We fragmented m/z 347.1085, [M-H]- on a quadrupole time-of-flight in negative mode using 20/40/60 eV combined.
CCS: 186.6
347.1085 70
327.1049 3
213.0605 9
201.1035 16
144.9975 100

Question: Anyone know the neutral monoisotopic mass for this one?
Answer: 348.1153
Question: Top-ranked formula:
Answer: C17H18ClFN4O
Question: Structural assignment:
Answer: O=C(NCc1cccnc1)C1CCN(c2ncc(Cl)cc2F)CC1
